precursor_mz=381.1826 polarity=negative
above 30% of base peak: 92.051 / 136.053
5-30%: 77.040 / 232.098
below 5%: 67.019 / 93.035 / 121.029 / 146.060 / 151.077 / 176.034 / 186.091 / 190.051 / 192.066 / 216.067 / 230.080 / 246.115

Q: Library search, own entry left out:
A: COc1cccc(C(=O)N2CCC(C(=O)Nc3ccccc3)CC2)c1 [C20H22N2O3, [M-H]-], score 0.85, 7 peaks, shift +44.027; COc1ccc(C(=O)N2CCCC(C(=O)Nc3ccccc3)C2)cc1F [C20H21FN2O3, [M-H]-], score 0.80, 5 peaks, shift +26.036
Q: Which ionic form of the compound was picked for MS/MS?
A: [M-H]-
Q: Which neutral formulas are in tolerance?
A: C22H26N2O4 (+1.6 ppm), C10H23F5N8O2 (+9.1 ppm), C19H36Cl2OS (+9.1 ppm), C14H27FN4O7 (+9.2 ppm); 73 CHNOPSFCl formulas within 10 ppm
Q: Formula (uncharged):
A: C22H26N2O4
Q: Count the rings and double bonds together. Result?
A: 11
Q: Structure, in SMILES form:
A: COc1cc(C(=O)N2CCC(C(=O)Nc3ccccc3)CC2)cc(OC)c1C
Q: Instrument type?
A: Bruker timsTOF Pro 2
Q: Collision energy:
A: 60 eV
Q: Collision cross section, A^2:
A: 206.0
